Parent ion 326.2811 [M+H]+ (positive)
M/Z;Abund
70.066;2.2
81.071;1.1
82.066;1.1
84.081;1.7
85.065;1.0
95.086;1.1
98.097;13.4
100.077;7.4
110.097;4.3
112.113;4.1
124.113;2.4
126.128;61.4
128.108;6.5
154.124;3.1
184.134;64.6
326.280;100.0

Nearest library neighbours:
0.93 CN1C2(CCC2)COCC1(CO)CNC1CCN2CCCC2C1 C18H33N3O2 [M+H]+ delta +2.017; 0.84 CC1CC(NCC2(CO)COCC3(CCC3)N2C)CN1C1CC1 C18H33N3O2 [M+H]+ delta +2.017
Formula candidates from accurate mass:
C18H35N3O2 (+2.8 ppm), C13H33F2N7 (-8.4 ppm), C23H35N (-9.6 ppm); 4 CHNOPSFCl formulas within 10 ppm
Chemical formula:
C18H35N3O2
Fragment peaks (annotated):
184.134 C10H18NO2+, 126.128 C8H16N+, 98.097 C6H12N+
Are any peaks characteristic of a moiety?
100.077 = methylene-morpholinium
Which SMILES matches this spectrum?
CC(NCC1(CO)COCC2(CCC2)N1C)C1CCN(C)CC1
Which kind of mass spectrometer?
Bruker timsTOF Pro 2
Energy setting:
stepped 20/40/60 eV
Collision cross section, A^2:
176.8
